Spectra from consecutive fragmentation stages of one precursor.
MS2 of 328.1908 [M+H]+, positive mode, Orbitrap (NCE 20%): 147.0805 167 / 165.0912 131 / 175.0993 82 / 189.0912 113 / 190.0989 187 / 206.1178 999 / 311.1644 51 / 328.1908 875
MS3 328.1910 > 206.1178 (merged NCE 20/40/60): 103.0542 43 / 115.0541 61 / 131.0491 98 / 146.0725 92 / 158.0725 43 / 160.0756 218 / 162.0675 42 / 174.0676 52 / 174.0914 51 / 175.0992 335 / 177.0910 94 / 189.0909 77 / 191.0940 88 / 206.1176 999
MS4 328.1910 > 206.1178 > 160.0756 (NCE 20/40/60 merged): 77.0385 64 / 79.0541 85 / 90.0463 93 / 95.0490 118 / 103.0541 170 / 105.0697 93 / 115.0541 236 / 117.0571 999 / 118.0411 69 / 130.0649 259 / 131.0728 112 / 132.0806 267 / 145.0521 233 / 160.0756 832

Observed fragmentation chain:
C20H26NO3+ -(C8H10O)-> C12H16NO2+ -(C2H6O)-> C10H10NO+
Which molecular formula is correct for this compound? C20H25NO3
2D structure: CCc1ccc(OCC2NCCc3cc(OC)c(OC)cc32)cc1
